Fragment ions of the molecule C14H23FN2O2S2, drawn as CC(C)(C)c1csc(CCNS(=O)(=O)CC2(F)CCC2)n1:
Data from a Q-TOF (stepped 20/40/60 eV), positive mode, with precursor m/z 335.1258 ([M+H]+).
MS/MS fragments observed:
+, below 5%	152.0537; 154.0688; 167.0646; 183.0956
++, 5-30%	140.0533; 153.0607; 168.0841; 315.1192
+++, above 30% of base peak	155.0768; 247.0569; 335.1263
